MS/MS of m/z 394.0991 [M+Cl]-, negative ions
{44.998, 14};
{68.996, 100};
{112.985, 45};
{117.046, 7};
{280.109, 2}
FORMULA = C18H21N3O3S
SMILES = COc1cccnc1C(=O)Nc1cccc(CN=S2(=O)CCCC2)c1
INSTRUMENT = Orbitrap ID-X, MSn scans merged into one pseudo-MS2
COLLISION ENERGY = NCE 15/20/40/60 merged
